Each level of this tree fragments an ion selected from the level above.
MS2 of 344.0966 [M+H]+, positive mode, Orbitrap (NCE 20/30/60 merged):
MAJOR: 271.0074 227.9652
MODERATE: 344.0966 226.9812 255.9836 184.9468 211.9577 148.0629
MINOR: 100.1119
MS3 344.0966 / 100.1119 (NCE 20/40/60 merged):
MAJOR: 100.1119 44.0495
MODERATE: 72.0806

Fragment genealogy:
C14H23BrN3O2+, minus C8H9BrN2O2 gives C6H14N+
- What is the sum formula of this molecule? C14H22BrN3O2
- Report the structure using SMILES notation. CCN(CC)CCNC(=O)c1cc(Br)c(N)cc1OC
- What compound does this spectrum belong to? bromopride
